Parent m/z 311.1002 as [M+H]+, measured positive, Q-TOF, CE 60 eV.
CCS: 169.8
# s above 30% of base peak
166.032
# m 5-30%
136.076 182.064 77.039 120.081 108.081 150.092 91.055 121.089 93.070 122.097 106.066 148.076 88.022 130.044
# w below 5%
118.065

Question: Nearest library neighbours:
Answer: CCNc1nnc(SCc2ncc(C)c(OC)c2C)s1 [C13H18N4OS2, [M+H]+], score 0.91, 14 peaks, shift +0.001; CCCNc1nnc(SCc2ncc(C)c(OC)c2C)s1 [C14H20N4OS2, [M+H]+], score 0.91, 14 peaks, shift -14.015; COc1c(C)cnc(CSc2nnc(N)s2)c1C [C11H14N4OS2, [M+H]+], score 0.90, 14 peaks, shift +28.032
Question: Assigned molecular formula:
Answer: C13H18N4OS2
Question: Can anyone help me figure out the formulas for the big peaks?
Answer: 182.064 C9H12NOS+; 166.032 C8H8NOS+; 150.092 C9H12NO+; 136.076 C8H10NO+; 121.089 C8H11N+; 120.081 C8H10N+; 108.081 C7H10N+; 91.055 C7H7+
Question: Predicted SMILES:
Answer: COc1c(C)cnc(CSc2nnc(N(C)C)s2)c1C
